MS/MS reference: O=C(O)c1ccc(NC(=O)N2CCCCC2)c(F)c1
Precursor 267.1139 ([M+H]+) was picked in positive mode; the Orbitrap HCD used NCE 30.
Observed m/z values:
Tall, over 30% at m/z 69.0697; 86.0962; 112.0755.
Medium, 5 to 30% at m/z 138.0348; 267.1137.
Short, up to 5% at m/z 84.0806.
